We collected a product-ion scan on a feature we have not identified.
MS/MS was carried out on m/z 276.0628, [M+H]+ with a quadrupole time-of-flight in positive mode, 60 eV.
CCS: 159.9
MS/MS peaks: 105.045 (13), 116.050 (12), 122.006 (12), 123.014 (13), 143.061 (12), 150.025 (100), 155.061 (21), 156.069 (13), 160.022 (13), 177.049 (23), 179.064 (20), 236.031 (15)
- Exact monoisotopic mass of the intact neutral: 275.0551
- Which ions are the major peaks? 236.031 C10H10N3S2+
- Interpret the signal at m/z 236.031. C10H10N3S2+
- Loss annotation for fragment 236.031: C3H4
- Suggest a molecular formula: C13H13N3S2
- What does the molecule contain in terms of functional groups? aniline nitrogen; thioether; thiophene; pyrimidine; alkyne
- Structure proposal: C#CCSc1nc(N)c2c3c(sc2n1)CCCC3
